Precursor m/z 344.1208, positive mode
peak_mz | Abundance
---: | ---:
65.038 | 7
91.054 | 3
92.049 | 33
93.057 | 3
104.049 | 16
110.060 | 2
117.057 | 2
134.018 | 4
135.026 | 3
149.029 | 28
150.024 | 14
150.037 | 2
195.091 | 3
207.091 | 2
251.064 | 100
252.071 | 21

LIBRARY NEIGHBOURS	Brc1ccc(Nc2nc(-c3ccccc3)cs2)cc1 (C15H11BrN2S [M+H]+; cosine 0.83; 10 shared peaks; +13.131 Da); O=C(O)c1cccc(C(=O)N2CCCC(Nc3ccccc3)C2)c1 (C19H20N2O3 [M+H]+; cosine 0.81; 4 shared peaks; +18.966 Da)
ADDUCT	[M+H]+
FORMULA	C21H17N3S
FRAGMENTS	252.071 C15H12N2S+, 251.064 C15H11N2S+, 93.057 C6H7N+, 92.049 C6H6N+
SMILES	c1ccc(N=c2scc(-c3ccccc3)n2Cc2cccnc2)cc1
INSTRUMENT	Orbitrap ID-X
COLLISION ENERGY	NCE 60%
